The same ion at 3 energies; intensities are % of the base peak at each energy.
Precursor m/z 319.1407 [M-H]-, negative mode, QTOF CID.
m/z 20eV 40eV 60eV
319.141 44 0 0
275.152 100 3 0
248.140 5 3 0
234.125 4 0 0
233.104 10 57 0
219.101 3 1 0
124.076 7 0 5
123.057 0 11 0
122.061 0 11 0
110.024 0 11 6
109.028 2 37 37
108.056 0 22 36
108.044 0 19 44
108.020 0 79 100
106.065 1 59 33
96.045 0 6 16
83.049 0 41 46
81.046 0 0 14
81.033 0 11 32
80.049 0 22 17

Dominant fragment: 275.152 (C14H19N4O2-) at low energy, 108.020 (C4H2N3O-) at high energy.
Question: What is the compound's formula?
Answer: C15H20N4O4
Question: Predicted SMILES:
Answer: Cc1noc(C)c1C(C)C(=O)Nc1cnn(C(C)(C)C(=O)O)c1
